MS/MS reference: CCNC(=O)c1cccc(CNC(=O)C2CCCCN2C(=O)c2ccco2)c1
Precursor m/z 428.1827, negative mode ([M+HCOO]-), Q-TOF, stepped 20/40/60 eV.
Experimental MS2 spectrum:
153.067 (int. 164) C7H9N2O2-
203.082 (int. 48) C11H11N2O2-
314.152 (int. 1000) C17H20N3O3-
382.177 (int. 534) C21H24N3O4-
CCS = 198.9
